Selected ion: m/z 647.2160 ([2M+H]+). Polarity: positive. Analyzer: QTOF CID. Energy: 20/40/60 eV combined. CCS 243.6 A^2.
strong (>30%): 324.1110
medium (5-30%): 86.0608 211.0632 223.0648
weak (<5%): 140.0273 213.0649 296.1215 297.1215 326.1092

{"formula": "C15H18ClN3O3", "fragments": "324.1110 C15H19ClN3O3+; 211.0632 C10H12ClN2O+; 140.0273 C7H7ClN+; 86.0608 C4H8NO+", "smiles": "C1CN(c2ccccc2Cl)C(=O)C1NC(=O)C1CNCCO1"}
